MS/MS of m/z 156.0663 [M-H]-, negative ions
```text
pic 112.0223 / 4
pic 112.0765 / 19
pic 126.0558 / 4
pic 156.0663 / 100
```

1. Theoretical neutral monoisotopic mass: 157.0739
2. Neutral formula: C7H11NO3
3. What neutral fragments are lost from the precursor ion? CH2O (formaldehyde) to 126.0558, CO2 (carbon dioxide) to 112.0765
4. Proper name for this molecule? 1-ethyl-5-oxopyrrolidine-3-carboxylic acid
5. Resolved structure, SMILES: CCN1CC(C(=O)O)CC1=O
6. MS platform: Orbitrap ID-X
7. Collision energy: NCE 20%
